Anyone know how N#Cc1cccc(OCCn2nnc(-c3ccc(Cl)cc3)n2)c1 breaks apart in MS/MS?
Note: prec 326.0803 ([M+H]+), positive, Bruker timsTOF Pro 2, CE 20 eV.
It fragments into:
High (30-100%): 146.060 [C9H8NO+] 181.028 [C7H6ClN4+] 326.080 [C16H13ClN5O+]. Mid (5-30%): 118.065 [C8H8N+] 138.011. Low (0-5%): 132.045 [C8H6NO+] 155.037 179.038 298.074.
CCS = 172.0
